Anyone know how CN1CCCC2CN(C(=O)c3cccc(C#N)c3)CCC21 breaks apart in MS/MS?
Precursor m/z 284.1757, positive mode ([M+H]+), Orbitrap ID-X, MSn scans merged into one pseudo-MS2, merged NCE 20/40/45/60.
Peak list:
# intense [> 30 %]
130.029	130.040	284.176
# moderate [5–30 %]
51.023	58.065	75.023	102.034	120.044
